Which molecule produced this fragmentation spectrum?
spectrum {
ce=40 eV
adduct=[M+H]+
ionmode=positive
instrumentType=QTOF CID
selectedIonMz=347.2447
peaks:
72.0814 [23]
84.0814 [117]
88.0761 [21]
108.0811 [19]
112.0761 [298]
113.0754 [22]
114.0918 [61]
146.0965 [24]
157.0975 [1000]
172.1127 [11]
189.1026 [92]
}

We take [M+H]+, so the intact neutral weighs 347.2447 - 1.0073 = 346.2374 Da.
Entry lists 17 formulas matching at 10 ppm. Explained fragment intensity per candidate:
C12H30N10S -0.4 ppm, 91%
C19H30N4O2 +1.6 ppm, 99%
C16H31FN4O3 -1.7 ppm, 93%
C12H27FN10O +6.0 ppm, 93%
Fragment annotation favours C19H30N4O2, with a +1.6 ppm error and RDBE of 7.
What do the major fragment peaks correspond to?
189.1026 C11H13N2O+, loss of C8H18N2O
157.0975 C7H13N2O2+, loss of C12H18N2
114.0918 C6H12NO+, loss of C13H19N3O
112.0761 C6H10NO+, loss of C13H21N3O
84.0814 C5H10N+, loss of C14H21N3O2; tetrahydropyridinium (piperidine type)
Fragmentation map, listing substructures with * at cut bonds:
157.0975 *C(=O)NCC1CN(C)CCO1
114.0918 *CC1CN(C)CCO1
112.0761 *CC1CN(C)CCO1
84.0814 *C1CCN(*)CC1
Best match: CN1CCOC(CNC(=O)N2CCC(N(C)c3ccccc3)CC2)C1 [C19H30N4O2]
